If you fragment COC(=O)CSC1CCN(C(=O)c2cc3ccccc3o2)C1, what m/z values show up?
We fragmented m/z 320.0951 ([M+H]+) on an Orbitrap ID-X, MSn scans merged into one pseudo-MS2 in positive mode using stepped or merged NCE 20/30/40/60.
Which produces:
- ABUNDANT [above 30% of base peak]: 89.0384 [C7H5+] 145.0282 [C9H5O2+]
- LESS ABUNDANT [5-30%]: 99.0261 [C5H7S+] 65.0384 63.0228 320.0951 [C16H18NO4S+] 214.0863 [C13H12NO2+] 106.0650 159.0473 [C7H11O2S+] 107.0728
- LOW ABUNDANCE [below 5%]: 44.9793 [CHS+] 55.0541 [C4H7+] 288.0692 [C15H14NO3S+] 46.9950 [CH3S+] 77.0385 [C6H5+] 127.0211 [C6H7OS+] 85.0646 96.0442 [C5H6NO+] 174.0551 [C10H8NO2+] 85.0105 [C4H5S+]
